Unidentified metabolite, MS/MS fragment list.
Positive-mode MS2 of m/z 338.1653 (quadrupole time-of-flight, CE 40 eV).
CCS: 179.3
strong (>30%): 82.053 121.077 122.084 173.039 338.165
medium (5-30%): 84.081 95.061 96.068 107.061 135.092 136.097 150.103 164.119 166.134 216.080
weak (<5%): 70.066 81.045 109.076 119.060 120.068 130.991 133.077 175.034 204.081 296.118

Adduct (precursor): [M+H]+
From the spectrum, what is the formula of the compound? C15H23N5O2S
Tentative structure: CC(C)n1cnc(S(=O)(=O)N(C)CC2CCc3nccn3C2)c1
